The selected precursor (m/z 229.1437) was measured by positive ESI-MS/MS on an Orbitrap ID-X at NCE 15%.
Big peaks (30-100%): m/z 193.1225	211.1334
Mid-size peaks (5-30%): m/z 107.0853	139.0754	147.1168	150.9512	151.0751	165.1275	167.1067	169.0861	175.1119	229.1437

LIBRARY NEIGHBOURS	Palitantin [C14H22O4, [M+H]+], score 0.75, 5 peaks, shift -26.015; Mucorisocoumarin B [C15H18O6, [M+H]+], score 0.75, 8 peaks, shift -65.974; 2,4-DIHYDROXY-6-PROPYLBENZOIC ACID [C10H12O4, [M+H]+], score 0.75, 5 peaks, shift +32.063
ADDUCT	[M+H]+
NEUTRAL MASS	228.1362
FORMULA	C12H20O4
FRAGMENTS	211.1334 C12H19O3+, 193.1225 C12H17O2+, 147.1168 C11H15+
GROUPS	lactone; alcohol
SMILES	CC1=C(CCCCC(O)C(C)O)COC1=O
